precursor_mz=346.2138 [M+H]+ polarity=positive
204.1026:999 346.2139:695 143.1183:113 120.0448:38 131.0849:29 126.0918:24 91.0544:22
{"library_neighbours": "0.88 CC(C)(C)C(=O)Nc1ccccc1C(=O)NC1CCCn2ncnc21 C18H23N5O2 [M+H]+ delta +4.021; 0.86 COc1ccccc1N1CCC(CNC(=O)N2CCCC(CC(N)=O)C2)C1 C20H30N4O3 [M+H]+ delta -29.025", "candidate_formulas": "C19H27N3O3 (+3.7 ppm), C17H29F2N3S (+4.3 ppm), C16H31N3O3S (-6.1 ppm), C14H28ClN7O (+6.2 ppm), C14H27F4N3O2 (+7.5 ppm); 26 CHNOPSFCl formulas within 10 ppm", "formula": "C19H27N3O3", "fragments": "204.1026 C12H14NO2+, 143.1183 C7H15N2O+, 120.0448 C7H6NO+", "rdbe": "8", "smiles": "CCC1CCc2[nH]c(=O)c(C(=O)N3CC4OCCN(C)C4C3)cc2C1", "instrument": "Bruker timsTOF Pro 2", "collision_energy": "20/40/60 eV combined", "ccs": "185.9"}
